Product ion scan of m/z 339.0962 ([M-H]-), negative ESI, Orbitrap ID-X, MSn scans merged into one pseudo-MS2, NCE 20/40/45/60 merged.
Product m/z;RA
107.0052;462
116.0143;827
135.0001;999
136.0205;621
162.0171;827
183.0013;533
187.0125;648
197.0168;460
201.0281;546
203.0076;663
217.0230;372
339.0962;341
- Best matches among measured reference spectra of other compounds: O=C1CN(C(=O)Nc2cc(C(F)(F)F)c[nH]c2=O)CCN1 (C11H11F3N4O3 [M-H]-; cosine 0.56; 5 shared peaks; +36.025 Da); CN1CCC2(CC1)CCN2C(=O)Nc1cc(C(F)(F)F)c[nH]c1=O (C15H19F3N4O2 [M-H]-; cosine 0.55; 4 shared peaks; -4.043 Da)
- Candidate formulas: C16H15F3N2O3 (0.0 ppm), C17H19F2O3P (-1.5 ppm), C13H19ClF6O (+1.8 ppm); 46 CHNOPSFCl formulas within 5 ppm
- Elemental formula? C16H15F3N2O3
- How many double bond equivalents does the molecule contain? 9
- Proposed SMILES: CC(O)(CNC(=O)c1c[nH]c(=O)c(C(F)(F)F)c1)c1ccccc1
